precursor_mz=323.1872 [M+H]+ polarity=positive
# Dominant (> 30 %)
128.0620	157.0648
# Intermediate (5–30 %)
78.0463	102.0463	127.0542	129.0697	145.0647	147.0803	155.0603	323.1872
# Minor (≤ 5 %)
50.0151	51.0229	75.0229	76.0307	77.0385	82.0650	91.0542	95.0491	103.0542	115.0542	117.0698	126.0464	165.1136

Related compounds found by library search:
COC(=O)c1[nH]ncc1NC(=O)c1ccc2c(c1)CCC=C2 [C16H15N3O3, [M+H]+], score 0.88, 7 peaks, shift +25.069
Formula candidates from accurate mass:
C19H22N4O (+1.7 ppm), C16H23FN4O2 (-1.8 ppm), C11H23F5N4O (+2.2 ppm); 13 CHNOPSFCl formulas within 5 ppm
Give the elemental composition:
C19H22N4O
Formula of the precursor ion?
C19H23N4O+
Tentative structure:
Cn1cnnc1C1CCN(C(=O)c2ccc3c(c2)CCC=C3)CC1
Instrument:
Orbitrap ID-X, MSn scans merged into one pseudo-MS2
Collision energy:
NCE 20/30/40/60 merged
